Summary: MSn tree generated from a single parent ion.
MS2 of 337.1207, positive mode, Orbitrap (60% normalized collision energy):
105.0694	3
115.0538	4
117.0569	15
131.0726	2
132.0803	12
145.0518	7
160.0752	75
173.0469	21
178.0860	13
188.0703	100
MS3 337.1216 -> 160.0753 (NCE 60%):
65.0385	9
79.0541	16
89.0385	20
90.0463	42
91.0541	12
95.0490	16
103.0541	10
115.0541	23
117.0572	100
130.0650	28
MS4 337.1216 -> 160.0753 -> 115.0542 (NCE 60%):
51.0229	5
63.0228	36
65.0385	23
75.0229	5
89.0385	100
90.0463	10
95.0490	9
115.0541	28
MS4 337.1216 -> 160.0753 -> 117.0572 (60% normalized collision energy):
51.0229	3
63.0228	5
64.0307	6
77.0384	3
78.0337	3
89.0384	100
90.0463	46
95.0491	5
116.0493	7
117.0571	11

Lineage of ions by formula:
C16H21N2O4S+ -(C6H11NO3S)-> C10H10NO+ -(CH3NO)-> C9H7+
C16H21N2O4S+ -(C6H11NO3S)-> C10H10NO+ -(C2H3O)-> C8H7N+
Which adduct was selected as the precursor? [M+H]+. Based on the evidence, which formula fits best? C16H20N2O4S. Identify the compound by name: 5-(3-methanesulfonylpyrrolidine-1-carbonyl)-3,3-dimethyl-2,3-dihydro-1H-indol-2-one. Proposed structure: CC1(C)C(=O)Nc2ccc(C(=O)N3CCC(S(C)(=O)=O)C3)cc21.
